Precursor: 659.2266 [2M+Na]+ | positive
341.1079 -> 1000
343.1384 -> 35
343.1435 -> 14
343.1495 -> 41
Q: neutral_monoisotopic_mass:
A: 318.1191
Q: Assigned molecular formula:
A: C14H17F3N2O3
Q: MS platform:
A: Bruker timsTOF Pro 2
Q: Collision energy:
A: 20 eV
Q: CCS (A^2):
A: 243.0
